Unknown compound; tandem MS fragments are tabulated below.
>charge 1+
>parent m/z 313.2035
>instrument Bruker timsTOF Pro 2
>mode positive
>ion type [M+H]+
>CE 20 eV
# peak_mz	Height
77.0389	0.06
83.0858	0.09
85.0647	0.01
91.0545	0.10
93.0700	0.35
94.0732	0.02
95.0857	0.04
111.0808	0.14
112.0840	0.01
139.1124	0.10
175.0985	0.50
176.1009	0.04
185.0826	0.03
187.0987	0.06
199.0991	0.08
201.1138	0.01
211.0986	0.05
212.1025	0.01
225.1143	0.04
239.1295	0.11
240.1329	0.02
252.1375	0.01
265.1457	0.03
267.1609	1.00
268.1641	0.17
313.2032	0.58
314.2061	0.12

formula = C18H24N4O
smiles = CCOC1CC(Nc2cccc(-c3ncn(C)n3)c2)C12CCC2
name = 3-ethoxy-N-[3-(1-methyl-1H-1,2,4-triazol-3-yl)phenyl]spiro[3.3]heptan-1-amine
